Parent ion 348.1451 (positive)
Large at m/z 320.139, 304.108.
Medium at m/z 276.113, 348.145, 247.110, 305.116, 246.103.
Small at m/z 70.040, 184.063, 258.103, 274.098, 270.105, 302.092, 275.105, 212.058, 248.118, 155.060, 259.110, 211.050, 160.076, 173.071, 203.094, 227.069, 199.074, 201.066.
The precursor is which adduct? [M+H]+
Formula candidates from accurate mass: C19H17N5O2 (-1.2 ppm), C9H23F2N7OS2 (+1.3 ppm), C11H19ClFN9O (-2.0 ppm), C14H17F4N5O (+2.6 ppm), C16H18FN5O3 (-4.4 ppm); 33 CHNOPSFCl formulas within 5 ppm
Which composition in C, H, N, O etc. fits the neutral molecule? C19H17N5O2
Deduce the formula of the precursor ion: C19H18N5O2+
Putative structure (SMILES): COc1cc2ncc(-c3nnnn3-c3ccccc3)c(C)c2cc1OC
Instrument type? Orbitrap ID-X, MSn scans merged into one pseudo-MS2
Which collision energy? NCE 15/20/40/60 merged
